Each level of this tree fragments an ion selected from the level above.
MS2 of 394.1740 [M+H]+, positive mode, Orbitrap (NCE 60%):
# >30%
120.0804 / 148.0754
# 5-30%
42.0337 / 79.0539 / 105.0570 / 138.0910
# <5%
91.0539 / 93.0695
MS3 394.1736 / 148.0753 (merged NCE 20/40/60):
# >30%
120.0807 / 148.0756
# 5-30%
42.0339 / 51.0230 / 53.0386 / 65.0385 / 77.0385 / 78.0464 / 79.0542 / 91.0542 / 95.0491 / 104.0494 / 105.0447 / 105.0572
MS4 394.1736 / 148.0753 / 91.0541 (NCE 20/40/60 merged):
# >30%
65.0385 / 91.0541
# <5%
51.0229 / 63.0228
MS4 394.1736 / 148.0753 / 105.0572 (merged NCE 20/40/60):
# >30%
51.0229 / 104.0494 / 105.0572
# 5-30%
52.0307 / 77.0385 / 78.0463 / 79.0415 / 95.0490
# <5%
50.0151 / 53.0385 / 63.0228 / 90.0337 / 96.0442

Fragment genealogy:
C20H23F3N3O2+, minus C11H13F3N2O gives C9H10NO+, minus C2H3NO gives C7H7+
C20H23F3N3O2+, minus C11H13F3N2O gives C9H10NO+, minus C2H3O gives C7H7N+
{"formula": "C20H22F3N3O2", "smiles": "CN(C)c1cccc(C(=O)N2CCC(COc3cccc(C(F)(F)F)n3)C2)c1"}
